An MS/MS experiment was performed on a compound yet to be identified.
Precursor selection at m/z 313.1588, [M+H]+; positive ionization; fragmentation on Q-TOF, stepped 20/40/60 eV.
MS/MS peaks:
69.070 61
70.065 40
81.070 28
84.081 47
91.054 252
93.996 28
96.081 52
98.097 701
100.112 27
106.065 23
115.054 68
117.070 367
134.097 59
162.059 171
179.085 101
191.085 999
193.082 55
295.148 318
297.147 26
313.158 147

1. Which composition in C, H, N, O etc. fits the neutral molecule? C15H24N2O3S
2. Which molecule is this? 1-{[(3-methylpiperidin-1-yl)sulfonyl]amino}-3-phenylpropan-2-ol
3. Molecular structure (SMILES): CC1CCCN(S(=O)(=O)NCC(O)Cc2ccccc2)C1
